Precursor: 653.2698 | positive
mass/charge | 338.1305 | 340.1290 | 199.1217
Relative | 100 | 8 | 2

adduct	[2M+Na]+
formula	C17H21N3OS
rdbe	9
instrument	Bruker timsTOF Pro 2
collision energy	40 eV
ccs	251.2
